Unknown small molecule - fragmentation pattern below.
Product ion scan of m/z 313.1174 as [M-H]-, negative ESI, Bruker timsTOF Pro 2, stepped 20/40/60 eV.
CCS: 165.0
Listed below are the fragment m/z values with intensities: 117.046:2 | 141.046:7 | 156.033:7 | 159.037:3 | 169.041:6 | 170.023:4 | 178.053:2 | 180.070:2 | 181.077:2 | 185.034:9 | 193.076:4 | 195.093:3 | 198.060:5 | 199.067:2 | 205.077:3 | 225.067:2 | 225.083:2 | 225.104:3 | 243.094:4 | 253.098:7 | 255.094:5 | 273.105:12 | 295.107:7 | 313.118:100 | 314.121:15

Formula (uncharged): C15H17F3N2O2. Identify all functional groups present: alcohol, aniline nitrogen, nitrile, benzene ring, trifluoromethyl. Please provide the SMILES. N#Cc1ccc(C(F)(F)F)c(NCC2(CCO)CCOC2)c1. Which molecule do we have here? 3-({[3-(2-hydroxyethyl)oxolan-3-yl]methyl}amino)-4-(trifluoromethyl)benzonitrile.
